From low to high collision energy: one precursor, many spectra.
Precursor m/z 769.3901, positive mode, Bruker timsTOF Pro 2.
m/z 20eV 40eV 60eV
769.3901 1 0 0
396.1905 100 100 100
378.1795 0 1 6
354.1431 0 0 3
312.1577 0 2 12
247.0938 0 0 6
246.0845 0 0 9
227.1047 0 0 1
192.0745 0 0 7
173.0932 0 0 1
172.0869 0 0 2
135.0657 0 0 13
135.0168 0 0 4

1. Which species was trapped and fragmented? [2M+Na]+
2. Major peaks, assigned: 396.1905 C20H27N3NaO4+; 312.1577 C17H23NNaO3+
3. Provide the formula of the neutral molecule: C20H27N3O4
4. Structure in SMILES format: Cc1ccc(C(C)C)c(OC(C)C(=O)N2CCOC(c3noc(C)n3)C2)c1
